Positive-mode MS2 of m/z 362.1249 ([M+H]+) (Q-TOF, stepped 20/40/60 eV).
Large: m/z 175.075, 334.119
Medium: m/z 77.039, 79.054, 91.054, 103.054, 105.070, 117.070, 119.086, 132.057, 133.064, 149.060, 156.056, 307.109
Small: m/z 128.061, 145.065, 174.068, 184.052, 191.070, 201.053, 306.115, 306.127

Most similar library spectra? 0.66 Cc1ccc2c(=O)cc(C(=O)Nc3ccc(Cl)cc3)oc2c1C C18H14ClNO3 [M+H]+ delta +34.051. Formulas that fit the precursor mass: C19H15N5O3 (+0.4 ppm), C10H25FN5O2PS2 (+1.4 ppm), C12H21ClN7O2P (-1.8 ppm), C16H19ClF3N3O (+2.1 ppm); 86 CHNOPSFCl formulas within 10 ppm. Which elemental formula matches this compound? C19H15N5O3. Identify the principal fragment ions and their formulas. 175.075 C11H11O2+; 133.064 C9H9O+; 117.070 C9H9+; 79.054 C6H7+; 77.039 C6H5+. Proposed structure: Cc1ccc2c(=O)cc(C(=O)Nc3ccc(-n4ncnn4)cc3)oc2c1C.
